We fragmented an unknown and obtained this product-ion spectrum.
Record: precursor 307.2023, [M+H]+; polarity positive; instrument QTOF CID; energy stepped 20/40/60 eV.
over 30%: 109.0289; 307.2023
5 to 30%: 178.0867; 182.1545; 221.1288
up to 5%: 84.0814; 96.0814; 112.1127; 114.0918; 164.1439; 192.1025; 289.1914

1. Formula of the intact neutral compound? C17H26N2O3
2. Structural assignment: Cc1occc1C(=O)NC1CCN(CCC2(O)CCC2)CC1
